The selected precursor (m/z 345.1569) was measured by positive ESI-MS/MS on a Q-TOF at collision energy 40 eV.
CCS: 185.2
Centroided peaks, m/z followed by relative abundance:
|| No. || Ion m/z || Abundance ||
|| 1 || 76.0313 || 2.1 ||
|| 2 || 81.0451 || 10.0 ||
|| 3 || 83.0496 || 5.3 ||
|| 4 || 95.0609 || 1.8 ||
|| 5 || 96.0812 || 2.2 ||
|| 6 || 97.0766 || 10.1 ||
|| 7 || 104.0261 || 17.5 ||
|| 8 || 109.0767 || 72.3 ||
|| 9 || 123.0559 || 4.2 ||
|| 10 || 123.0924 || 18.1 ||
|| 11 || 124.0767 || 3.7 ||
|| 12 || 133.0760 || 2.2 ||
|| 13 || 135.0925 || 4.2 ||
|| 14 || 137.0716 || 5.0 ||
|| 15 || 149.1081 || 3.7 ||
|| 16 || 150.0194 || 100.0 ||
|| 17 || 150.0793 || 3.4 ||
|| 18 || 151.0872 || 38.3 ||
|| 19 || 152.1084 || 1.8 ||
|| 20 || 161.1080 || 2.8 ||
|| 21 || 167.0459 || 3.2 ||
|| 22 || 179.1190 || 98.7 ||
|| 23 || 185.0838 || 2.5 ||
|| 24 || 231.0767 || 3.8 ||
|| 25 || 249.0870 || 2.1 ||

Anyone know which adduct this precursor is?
[M+H]+
Fragment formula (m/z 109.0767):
C6H9N2+
If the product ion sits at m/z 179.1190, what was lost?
C7H6N2O3
Top-ranked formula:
C17H20N4O4
Groups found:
amide, nitro, benzene ring, pyrazole
Structure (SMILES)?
CCn1cc(C2OCCCC2NC(=O)c2cccc([N+](=O)[O-])c2)cn1
